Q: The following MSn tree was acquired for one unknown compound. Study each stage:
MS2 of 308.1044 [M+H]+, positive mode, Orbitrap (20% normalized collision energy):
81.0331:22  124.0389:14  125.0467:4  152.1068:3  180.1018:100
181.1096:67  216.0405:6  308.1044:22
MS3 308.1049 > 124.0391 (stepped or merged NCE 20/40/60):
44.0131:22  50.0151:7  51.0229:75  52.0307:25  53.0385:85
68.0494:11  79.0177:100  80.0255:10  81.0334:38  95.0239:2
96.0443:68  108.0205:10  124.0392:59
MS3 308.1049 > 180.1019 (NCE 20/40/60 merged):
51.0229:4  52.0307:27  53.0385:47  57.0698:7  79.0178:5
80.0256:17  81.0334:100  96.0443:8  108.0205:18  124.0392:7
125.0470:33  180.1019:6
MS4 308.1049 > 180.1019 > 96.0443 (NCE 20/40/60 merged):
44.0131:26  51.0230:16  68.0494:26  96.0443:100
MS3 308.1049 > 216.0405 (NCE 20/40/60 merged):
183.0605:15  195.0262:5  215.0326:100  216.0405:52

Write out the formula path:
C16H19ClNO3+ -(C10H13ClO)-> C6H6NO2+
C16H19ClNO3+ -(C6H5ClO)-> C10H14NO2+ -(C5H8O)-> C5H6NO+
Question: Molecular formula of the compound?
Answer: C16H18ClNO3
Question: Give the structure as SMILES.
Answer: CCC(C)NC(=O)c1ccc(COc2ccc(Cl)cc2)o1
